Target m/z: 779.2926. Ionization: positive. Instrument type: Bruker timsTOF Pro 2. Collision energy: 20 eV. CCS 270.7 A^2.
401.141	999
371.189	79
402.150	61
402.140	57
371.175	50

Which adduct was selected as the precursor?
[2M+Na]+
Formula:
C18H23FN4O2S
RDBE:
9
